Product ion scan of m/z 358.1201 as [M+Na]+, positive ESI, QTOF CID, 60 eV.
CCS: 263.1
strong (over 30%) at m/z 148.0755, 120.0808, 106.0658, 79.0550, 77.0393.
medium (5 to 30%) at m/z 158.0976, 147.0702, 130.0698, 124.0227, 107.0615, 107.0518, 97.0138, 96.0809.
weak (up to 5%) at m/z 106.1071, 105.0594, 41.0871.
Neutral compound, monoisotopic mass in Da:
335.1304
Precursor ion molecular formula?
C16H21N3NaO3S+
Fragment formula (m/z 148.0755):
C9H10NO+
Seeing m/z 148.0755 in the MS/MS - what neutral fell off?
C7H11N2NaO2S
Hallmark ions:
77.0393 = phenyl
Neutral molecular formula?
C16H21N3O3S
What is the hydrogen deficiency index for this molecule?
8
Name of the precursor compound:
N-{5-[(1-cyano-1-cyclopropylethyl)(methyl)sulfamoyl]-2-methylphenyl}acetamide
What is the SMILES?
CC(=O)Nc1cc(S(=O)(=O)N(C)C(C)(C#N)C2CC2)ccc1C
